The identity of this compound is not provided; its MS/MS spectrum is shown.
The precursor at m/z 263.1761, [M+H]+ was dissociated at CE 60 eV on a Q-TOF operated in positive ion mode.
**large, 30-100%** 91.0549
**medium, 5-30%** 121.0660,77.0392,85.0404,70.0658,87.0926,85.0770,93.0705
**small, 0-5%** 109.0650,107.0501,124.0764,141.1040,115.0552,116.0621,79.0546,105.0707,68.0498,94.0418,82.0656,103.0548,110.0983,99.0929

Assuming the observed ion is [M+H]+, M is 263.1761 - 1.0073 = 262.1688 Da.
Within 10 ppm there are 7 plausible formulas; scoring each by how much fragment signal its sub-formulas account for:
C15H22N2O2 +2.7 ppm, 100%
C10H23ClN6 +5.9 ppm, 27%
C8H19FN8O +8.5 ppm, 32%
In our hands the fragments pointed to C15H22N2O2: +2.7 ppm, RDBE 6.
Consistent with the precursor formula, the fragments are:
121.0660 C8H9O+, loss of C7H14N2O
91.0549 C7H7+, loss of C8H16N2O2
85.0404 C3H5N2O+, loss of C12H18O
77.0392 C6H5+, loss of C9H18N2O2; phenyl
70.0658 C4H8N+, loss of C11H15NO2; pyrrolinium (proline/pyrrolidine immonium)
Suggested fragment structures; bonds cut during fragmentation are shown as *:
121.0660 *C(*)Oc1cccc(C)c1
91.0549 *c1cccc(C)c1
77.0392 *c1cccc(*)c1
In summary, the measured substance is CCC(Oc1cccc(C)c1)C(=O)N1CCC(N)C1, of composition C15H22N2O2.
